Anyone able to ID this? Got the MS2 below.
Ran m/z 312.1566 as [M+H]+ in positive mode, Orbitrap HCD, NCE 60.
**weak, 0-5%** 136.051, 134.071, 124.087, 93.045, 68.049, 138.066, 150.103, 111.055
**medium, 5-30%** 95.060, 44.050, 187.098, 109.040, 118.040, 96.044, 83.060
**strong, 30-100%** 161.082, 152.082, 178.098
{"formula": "C15H17N7O", "rdbe": "11", "groups": "methoxy, aniline nitrogen, piperazine, pyrimidine", "smiles": "COc1ccnc(N2CCN(c3ncnc4[nH]ccc34)CC2)n1"}
